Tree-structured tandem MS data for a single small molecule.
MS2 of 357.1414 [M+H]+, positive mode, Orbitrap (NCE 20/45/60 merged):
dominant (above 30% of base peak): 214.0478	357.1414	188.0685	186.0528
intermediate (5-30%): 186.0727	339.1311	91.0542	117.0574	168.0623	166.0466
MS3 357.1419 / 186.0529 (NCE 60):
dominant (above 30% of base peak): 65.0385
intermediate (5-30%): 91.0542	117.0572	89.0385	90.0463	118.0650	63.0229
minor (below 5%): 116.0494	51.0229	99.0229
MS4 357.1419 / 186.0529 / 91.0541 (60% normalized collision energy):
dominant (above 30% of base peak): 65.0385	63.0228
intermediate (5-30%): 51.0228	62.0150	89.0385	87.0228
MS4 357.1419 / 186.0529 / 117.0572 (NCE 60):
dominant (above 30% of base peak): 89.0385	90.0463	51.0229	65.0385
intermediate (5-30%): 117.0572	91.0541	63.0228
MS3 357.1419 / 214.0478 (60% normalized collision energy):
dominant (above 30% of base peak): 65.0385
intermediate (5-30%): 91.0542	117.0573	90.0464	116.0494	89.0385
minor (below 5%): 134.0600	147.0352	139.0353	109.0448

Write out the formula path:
C17H20F3N2O3+, minus C8H13NO3 gives C9H7F3N+, minus C2F3N gives C7H7+
C17H20F3N2O3+, minus C8H13NO3 gives C9H7F3N+, minus CF3 gives C8H7N+
C17H20F3N2O3+, minus C7H13NO2 gives C10H7F3NO+
Identify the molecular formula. C17H19F3N2O3
Resolved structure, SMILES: O=C(O)CC1CCCN(C(=O)c2cc(C3CC3)nc(C(F)(F)F)c2)C1
